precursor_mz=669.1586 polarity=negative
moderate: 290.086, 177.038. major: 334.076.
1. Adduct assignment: [2M-H]-
2. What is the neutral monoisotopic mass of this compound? 335.0827
3. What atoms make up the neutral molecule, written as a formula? C16H17NO5S
4. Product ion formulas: 334.076 C16H16NO5S-, 290.086 C15H16NO3S-, 177.038 C10H9OS-
5. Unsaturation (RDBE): 9
6. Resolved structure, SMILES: COc1ccc2sc(C(=O)N3CCOC(C(=O)O)C3)c(C)c2c1
7. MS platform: Bruker timsTOF Pro 2
8. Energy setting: 40 eV
9. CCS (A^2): 226.7
